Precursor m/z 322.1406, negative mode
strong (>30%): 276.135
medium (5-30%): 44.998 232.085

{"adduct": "[M+HCOO]-", "candidate_formulas": "C12H21F2N3S (-0.1 ppm), C14H19N3O3 (-0.9 ppm), C9H19F4N3O2 (+3.8 ppm); 5 CHNOPSFCl formulas within 5 ppm", "formula": "C14H19N3O3", "precursor_ion": "C15H20N3O5-", "smiles": "NCCOc1ccc(NC(=O)C2CCC(=O)NC2)cc1", "instrument": "Orbitrap ID-X", "collision_energy": "NCE 20%"}
